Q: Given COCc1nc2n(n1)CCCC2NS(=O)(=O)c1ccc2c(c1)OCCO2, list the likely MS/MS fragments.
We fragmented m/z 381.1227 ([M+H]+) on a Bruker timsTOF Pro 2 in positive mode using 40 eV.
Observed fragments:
349.097   27 C15H17N4O4S+ | 321.065   10 C13H13N4O4S+ | 286.119   11 | 285.136   32 | 216.077   55 | 199.006   9 C8H7O4S+ | 189.067   14 | 183.012   8 C8H7O3S+ | 166.098   100 C8H12N3O+ | 150.091   57 | 149.083   17 C7H9N4+ | 136.087   90 C7H10N3+ | 135.045   29 C8H7O2+ | 134.072   20 C7H8N3+ | 107.013   9 C6H3O2+
CCS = 187.6
